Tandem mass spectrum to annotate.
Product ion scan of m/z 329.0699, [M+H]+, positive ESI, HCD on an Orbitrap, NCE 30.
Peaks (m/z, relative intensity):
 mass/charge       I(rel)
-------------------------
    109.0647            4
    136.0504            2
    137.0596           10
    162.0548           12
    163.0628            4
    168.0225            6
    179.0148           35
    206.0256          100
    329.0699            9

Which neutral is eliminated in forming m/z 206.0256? C7H7O2
Best-fit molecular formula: C15H12N4O3S
Elucidated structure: COc1cccc(OCc2nn3c(-c4ccco4)nnc3s2)c1
